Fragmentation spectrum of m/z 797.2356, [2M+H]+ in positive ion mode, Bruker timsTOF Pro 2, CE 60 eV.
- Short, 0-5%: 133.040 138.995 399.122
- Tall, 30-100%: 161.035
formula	C20H19ClN4O3
rdbe	13
smiles	O=C(c1ccc(Cl)cc1)N1CCCN(C(=O)c2ccc3[nH]c(=O)[nH]c3c2)CC1
